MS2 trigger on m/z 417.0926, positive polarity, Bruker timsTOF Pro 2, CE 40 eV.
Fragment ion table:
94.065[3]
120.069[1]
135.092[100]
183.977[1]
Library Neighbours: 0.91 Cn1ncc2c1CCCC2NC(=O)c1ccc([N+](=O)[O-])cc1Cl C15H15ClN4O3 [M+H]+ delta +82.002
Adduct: [M+H]+
Formula: C19H21BrN4O2
Precursor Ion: C19H22BrN4O2+
Rdbe: 11
Smiles: Cn1ncc2c1CCCC2NC(=O)C1CC(=O)N(c2ccccc2Br)C1
